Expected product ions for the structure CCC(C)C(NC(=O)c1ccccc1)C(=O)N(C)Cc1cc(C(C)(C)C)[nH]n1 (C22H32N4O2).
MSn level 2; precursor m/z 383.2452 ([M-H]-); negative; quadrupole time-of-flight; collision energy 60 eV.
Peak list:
LARGE: m/z 112.0273 116.0494 [C8H6N-]
MEDIUM: m/z 77.0408 [C6H5-] 115.0419 [C8H5N-] 169.0998 [C8H13N2O2-] 171.0561 [C10H7N2O-] 172.1130 [C12H14N-] 190.0737 [C10H10N2O2-]
